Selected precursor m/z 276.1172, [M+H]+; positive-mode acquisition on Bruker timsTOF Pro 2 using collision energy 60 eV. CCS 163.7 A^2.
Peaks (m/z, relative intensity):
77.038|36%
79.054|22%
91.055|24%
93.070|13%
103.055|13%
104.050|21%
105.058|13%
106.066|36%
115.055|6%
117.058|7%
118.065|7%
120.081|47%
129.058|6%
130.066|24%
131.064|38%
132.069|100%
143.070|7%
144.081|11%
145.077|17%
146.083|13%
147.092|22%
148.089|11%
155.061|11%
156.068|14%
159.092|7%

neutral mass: 275.1092
diagnostic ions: 77.038 = phenyl
formula: C14H17N3OS
groups: amide; thioether; benzene ring; pyrazole
smiles: c1(NC(=O)CSC)cc(C)nn1-c1ccc(C)cc1
